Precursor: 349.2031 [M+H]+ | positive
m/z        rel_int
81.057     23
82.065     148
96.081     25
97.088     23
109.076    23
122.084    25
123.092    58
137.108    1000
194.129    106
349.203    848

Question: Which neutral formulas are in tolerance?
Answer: C15H29ClF4N2 (+0.8 ppm), C21H24N4O (+2.3 ppm), C20H29ClN2O (-2.9 ppm), C16H30FN2O3P (-5.7 ppm), C18H28N4OS (-7.3 ppm); 33 CHNOPSFCl formulas within 10 ppm
Question: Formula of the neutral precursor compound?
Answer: C21H24N4O
Question: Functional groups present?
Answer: amide; nitrile; benzene ring; pyrazole
Question: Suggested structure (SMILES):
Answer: Cc1nn(C)c(C)c1C(C)C(=O)N1CC=C(c2ccc(C#N)cc2)CC1
Question: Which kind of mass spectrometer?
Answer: Bruker timsTOF Pro 2
Question: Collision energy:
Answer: stepped 20/40/60 eV
Question: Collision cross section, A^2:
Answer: 199.9
